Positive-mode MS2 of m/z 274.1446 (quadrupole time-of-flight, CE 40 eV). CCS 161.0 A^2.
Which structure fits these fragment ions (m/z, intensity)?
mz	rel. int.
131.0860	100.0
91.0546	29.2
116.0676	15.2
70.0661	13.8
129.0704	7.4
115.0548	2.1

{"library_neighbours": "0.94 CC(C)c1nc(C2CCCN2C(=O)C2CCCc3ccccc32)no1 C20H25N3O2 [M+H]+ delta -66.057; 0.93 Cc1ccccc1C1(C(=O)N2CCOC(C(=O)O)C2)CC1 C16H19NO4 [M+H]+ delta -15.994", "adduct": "[M+H]+", "candidate_formulas": "C11H22F3NOS (-0.4 ppm), C13H20FNO4 (-1.1 ppm), C16H19NO3 (+3.0 ppm), C10H20N5O2P (+6.8 ppm); 14 CHNOPSFCl formulas within 10 ppm", "formula": "C16H19NO3", "diagnostic_ions": "91.0546 = benzyl/tropylium; 70.0661 = pyrrolinium (proline/pyrrolidine immonium)", "smiles": "O=C(O)C1CCCN1C(=O)C1CCc2ccccc2C1"}
